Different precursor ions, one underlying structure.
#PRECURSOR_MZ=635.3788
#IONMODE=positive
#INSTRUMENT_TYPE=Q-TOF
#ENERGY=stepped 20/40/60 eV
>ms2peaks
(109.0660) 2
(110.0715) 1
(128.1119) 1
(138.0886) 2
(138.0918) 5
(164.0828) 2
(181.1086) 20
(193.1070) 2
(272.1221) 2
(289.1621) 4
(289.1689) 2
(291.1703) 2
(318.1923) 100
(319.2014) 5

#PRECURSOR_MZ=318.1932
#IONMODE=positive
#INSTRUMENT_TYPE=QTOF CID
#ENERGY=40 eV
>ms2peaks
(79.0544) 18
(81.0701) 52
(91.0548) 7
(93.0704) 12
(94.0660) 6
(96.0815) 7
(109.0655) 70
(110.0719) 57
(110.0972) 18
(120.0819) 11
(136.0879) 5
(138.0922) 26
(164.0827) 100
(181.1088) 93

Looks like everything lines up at 317.1858 from 635.3788 as [2M+H]+, 317.1859 from 318.1932 as [M+H]+ neutral.
formula: C16H23N5O2
fragments: from the [2M+H]+ precursor, 318.1923 C16H24N5O2+; 181.1086 C8H13N4O+; 138.0918 C8H12NO+
smiles: Cn1cc(N2CCC(NC(=O)C3CC34CCNCC4)C2=O)cn1
